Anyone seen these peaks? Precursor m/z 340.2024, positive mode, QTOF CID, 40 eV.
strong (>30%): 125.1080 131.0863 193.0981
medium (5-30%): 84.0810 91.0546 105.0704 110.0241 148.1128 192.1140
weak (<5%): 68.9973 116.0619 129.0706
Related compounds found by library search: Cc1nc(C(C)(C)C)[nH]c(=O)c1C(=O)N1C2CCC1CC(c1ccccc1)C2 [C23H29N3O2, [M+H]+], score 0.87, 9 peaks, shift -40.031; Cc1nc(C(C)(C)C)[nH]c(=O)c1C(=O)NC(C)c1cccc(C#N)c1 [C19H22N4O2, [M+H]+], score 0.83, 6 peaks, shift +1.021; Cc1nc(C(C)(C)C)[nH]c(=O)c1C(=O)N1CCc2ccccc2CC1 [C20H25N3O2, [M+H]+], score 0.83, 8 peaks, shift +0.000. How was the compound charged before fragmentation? [M+H]+. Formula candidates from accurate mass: C20H25N3O2 (+1.3 ppm), C12H29N5O4S (+3.2 ppm), C18H24F3N3 (+8.5 ppm); 29 CHNOPSFCl formulas within 10 ppm. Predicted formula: C20H25N3O2. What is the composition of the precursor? C20H26N3O2+. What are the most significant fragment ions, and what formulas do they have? 193.0981 C10H13N2O2+; 192.1140 C10H14N3O+; 148.1128 C10H14N+; 131.0863 C10H11+; 125.1080 C7H13N2+; 116.0619 C9H8+; 105.0704 C8H9+; 91.0546 C7H7+. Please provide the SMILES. Cc1ccccc1C1CC1NC(=O)c1c(C)nc(C(C)(C)C)[nH]c1=O.
